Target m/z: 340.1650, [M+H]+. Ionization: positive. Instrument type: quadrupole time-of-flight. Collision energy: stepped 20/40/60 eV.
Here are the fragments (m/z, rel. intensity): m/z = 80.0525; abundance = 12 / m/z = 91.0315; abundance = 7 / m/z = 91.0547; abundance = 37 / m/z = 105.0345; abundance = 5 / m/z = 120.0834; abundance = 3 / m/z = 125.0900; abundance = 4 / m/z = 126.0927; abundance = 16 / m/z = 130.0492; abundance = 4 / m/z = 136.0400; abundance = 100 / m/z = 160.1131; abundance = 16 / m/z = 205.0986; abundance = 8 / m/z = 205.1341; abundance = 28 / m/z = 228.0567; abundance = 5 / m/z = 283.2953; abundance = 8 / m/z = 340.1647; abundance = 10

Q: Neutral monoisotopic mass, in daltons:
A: 339.1583
Q: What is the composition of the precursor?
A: C19H22N3O3+
Q: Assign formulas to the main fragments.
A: 205.1341 C12H17N2O+, 136.0400 C7H6NO2+, 91.0547 C7H7+
Q: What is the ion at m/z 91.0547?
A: C7H7+
Q: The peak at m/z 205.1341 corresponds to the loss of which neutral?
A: C7H5NO2
Q: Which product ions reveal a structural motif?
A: 91.0547 = benzyl/tropylium
Q: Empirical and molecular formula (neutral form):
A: C19H21N3O3
Q: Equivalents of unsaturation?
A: 11
Q: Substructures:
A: amide; lactam; benzene ring; pyridine
Q: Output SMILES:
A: C1(NC(=O)c2c(C)ccnc2O)CCCN(Cc2ccccc2)C1=O
